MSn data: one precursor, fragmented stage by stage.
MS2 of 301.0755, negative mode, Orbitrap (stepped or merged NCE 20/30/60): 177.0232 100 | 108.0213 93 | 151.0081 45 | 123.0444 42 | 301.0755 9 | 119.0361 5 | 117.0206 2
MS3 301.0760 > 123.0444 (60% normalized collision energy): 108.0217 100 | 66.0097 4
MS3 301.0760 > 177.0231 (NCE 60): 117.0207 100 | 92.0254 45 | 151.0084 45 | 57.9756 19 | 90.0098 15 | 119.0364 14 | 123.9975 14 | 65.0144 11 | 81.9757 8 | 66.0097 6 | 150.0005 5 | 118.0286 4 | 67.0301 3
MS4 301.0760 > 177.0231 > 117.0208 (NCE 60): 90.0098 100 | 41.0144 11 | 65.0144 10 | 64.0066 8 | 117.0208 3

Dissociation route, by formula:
C14H13N4O2S- -(C7H6N4S)-> C7H7O2-
C14H13N4O2S- -(C7H8O2)-> C7H5N4S- -(C2H4S)-> C5HN4-
1. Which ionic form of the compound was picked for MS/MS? [M-H]-
2. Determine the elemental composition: C14H14N4O2S
3. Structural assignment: COc1ccc(OCCSc2ncnc3nc[nH]c23)cc1
